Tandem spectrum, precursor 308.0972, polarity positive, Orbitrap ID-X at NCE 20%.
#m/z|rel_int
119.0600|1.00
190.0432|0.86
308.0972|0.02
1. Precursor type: [M+H]+
2. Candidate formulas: C11H16F2N3O3P (+0.6 ppm), C11H17NO9 (-1.3 ppm), C16H13N5S (+2.5 ppm), C15H18ClN3S (-3.5 ppm), C8H17N7O2S2 (+4.6 ppm); 23 CHNOPSFCl formulas within 5 ppm
3. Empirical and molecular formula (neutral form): C16H13N5S
4. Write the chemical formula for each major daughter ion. 190.0432 C9H8N3S+; 119.0600 C7H7N2+
5. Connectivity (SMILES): c1cccc2c1ncn2Cc1nnc(Nc2ccccc2)s1
